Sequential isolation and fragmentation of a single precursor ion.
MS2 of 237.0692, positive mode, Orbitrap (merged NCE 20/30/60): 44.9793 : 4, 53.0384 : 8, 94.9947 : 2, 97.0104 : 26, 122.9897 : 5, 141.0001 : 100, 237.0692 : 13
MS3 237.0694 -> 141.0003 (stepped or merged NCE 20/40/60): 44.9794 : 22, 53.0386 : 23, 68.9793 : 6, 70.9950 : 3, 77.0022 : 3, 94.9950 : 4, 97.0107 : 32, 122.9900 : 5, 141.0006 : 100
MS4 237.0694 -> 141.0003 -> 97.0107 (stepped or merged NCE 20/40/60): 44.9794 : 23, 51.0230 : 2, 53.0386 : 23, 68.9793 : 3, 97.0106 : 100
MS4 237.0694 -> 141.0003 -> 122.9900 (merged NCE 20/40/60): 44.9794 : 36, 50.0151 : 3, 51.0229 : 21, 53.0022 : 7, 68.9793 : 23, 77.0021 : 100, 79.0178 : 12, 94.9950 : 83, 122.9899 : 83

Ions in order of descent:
C11H13N2O2S+ -(C5H8N2)-> C6H5O2S+ -(CO2)-> C5H5S+
C11H13N2O2S+ -(C5H8N2)-> C6H5O2S+ -(H2O)-> C6H3OS+
- Precursor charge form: [M+H]+
- Which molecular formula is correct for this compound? C11H12N2O2S
- What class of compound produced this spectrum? Thiophene carboxylic acids and derivatives
- What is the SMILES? Cc1cc(C)n(Cc2csc(C(=O)O)c2)n1
